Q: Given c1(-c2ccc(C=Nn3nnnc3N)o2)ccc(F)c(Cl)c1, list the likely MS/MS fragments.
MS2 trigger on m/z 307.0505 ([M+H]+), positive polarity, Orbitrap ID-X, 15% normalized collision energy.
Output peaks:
43.0290 97
85.0506 54
121.0394 644
156.9848 202
167.0058 134
209.0151 77
209.0275 106
210.0115 96
222.0116 438
223.0432 389
224.0272 100
234.0115 116
237.0226 45
251.0384 834
279.0443 999
307.0486 276
